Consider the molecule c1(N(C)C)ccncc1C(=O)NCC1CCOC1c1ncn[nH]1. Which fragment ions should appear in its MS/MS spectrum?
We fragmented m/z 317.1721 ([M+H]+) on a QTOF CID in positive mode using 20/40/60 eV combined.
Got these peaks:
strong (>30%): 149.0719 [C8H9N2O+] 317.1730 [C15H21N6O2+]
medium (5-30%): 94.0655 121.0766 [C7H9N2+]
weak (<5%): 78.0340 [C5H4N+] 92.0498 [C6H6N+] 93.0521 106.0528 [C6H6N2+] 119.0609 [C7H7N2+]
